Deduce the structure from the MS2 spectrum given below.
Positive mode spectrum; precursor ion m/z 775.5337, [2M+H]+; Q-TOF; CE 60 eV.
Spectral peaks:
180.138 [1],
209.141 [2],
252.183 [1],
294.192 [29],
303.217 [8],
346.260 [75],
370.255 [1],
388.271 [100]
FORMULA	C21H33N5O2
SMILES	CC(=O)N1CCN(c2nnc(C3CC3)n2CC2CCCO2)CC12CCCCC2
